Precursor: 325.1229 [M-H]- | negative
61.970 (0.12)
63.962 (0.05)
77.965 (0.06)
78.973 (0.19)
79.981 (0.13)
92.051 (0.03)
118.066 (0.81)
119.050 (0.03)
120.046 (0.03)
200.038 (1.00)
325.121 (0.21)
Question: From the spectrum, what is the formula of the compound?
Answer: C15H22N2O4S
Question: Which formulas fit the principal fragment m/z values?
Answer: 200.038 C8H10NO3S-, 79.981 H2NO2S-, 78.973 HNO2S-
Question: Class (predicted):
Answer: Benzenoids > Benzene and substituted derivatives > Benzenesulfonamides
Question: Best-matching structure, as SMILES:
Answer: CC(O)c1ccc(S(=O)(=O)NC(=O)NC2CCCCC2)cc1
Question: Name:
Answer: Hydroxyhexamide
Question: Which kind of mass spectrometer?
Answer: Orbitrap ID-X, MSn scans merged into one pseudo-MS2
Question: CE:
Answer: NCE 20/30/40/60 merged
